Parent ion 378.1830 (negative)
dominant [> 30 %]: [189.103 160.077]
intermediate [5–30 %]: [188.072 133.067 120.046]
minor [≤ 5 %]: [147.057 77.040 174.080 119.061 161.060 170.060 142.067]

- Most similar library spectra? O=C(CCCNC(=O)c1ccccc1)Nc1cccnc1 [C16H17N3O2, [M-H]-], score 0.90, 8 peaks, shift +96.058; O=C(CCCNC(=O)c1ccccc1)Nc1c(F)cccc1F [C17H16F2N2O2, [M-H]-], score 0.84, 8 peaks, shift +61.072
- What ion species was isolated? [M-H]-
- Enter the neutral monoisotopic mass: 379.1896
- Formula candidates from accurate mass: C14H27ClFN7O2 (+1.0 ppm), C22H25N3O3 (+1.8 ppm), C15H30N3O6P (+8.1 ppm), C18H21N9O (+8.9 ppm); 58 CHNOPSFCl formulas within 10 ppm
- What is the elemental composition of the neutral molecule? C22H25N3O3
- Key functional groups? amide; lactam; benzene ring
- Structure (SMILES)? Cc1cc(NC(=O)CCCNC(=O)c2ccccc2)ccc1N1CCCC1=O
- Chemical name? N-[3-methyl-4-(2-oxopyrrolidin-1-yl)phenyl]-4-(phenylformamido)butanamide
- Which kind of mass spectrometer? Bruker timsTOF Pro 2
- CE: 40 eV
- CCS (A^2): 199.8
